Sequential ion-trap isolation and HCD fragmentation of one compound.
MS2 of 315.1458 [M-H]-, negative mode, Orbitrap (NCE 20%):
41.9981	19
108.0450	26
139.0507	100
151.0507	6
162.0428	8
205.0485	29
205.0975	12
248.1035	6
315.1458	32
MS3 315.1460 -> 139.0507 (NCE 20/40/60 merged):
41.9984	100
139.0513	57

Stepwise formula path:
C16H19N4O3- -(C10H12N2O)-> C6H7N2O2-
FORMULA	C16H20N4O3
SMILES	CC(C)C(NC(=O)c1cccc(=O)n1C)c1nc(C2CC2)no1
